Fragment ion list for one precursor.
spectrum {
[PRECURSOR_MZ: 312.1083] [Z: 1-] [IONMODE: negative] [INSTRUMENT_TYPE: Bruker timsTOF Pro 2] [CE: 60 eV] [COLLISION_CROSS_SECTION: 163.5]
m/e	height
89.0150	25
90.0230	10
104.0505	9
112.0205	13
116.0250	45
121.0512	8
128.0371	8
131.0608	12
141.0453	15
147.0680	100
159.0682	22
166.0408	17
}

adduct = [M-H]-
formula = C13H14F3N5O
smiles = Cc1nnc(N2CC(C(N)=O)C(C(F)(F)F)C2)c(C#N)c1C
